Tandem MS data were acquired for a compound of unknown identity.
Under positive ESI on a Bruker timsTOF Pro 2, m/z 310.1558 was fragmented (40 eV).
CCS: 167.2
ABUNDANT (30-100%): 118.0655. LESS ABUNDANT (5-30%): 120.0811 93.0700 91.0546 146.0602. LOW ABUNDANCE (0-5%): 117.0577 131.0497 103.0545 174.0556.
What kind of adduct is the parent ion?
[M+H]+
Exact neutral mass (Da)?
309.1477
Write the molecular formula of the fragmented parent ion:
C18H20N3O2+
Give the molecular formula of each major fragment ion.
146.0602 C9H8NO+, 120.0811 C8H10N+, 118.0655 C8H8N+, 93.0700 C7H9+, 91.0546 C7H7+
Which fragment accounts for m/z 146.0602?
C9H8NO+
Which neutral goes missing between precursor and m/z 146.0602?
C9H12N2O
Which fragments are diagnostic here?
91.0546 = benzyl/tropylium
Give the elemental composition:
C18H19N3O2
Count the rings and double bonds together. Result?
11
Functional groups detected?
amide, urea, benzene ring
Identify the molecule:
N-[2-(3-carbamoylphenyl)ethyl]-2,3-dihydro-1H-isoindole-2-carboxamide
Annotation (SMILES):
NC(=O)c1cccc(CCNC(=O)N2Cc3ccccc3C2)c1
